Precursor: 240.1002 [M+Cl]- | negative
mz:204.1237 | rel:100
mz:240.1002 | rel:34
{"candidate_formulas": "C9H19NO4 (-3.0 ppm), C10H20FNS (+3.7 ppm)", "formula": "C9H19NO4", "fragments": "204.1237 C9H18NO4-", "neutral_losses": "ClH (hydrogen chloride) to 204.1237", "class": "Fatty Acyls / Fatty amides", "smiles": "CC(C)(CO)C(O)C(=O)NCCCO", "instrument": "Orbitrap ID-X", "collision_energy": "NCE 20%"}
